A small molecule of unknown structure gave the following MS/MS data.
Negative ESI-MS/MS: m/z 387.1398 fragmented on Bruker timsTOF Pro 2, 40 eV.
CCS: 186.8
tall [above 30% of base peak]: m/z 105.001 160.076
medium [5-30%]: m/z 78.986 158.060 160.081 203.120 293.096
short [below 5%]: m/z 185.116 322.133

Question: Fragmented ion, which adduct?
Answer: [M+HCOO]-
Question: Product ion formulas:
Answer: 293.096 C14H17N2O3S-, 160.076 C10H10NO-, 158.060 C10H8NO-, 105.001 C3H5O2S-, 78.986 CH3O2S-
Question: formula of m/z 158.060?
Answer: C10H8NO-
Question: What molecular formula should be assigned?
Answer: C16H23FN2O3S
Question: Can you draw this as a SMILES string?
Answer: CC(Cc1ccccc1F)C(=O)NCCN1CCS(=O)(=O)CC1
